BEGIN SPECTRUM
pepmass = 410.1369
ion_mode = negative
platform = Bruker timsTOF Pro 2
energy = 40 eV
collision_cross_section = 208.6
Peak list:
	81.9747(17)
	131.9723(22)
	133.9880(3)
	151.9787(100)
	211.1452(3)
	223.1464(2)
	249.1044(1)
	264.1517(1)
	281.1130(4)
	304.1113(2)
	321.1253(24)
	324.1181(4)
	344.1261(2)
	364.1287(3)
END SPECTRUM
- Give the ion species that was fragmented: [M+HCOO]-
- Monoisotopic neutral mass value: 365.1385
- formula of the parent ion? C16H23F3N3O4S-
- Empirical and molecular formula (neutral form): C15H22F3N3O2S
- What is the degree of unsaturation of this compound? 5
- Functional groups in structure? urea, thiazole, trifluoromethyl
- Please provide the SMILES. CC(C)C1OCCCC1CNC(=O)NCc1nc(C(F)(F)F)cs1
